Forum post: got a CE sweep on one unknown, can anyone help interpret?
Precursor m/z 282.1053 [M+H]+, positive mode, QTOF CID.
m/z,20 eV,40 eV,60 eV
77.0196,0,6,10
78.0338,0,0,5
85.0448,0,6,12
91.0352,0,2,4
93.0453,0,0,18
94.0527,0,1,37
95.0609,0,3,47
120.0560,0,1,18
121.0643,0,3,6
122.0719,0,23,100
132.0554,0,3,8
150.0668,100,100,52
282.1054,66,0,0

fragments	120.0560 C6H6N3+; 95.0609 C5H7N2+; 94.0527 C5H6N2+; 93.0453 C5H5N2+; 85.0448 C5H6F+
formula	C13H13F2N3O2
name	1-[2-(3,3-difluorocyclobutyl)acetyl]-1H,2H,3H,4H-pyrido[3,4-b]pyrazin-3-one
smiles	O=C1CN(C(=O)CC2CC(F)(F)C2)c2ccncc2N1
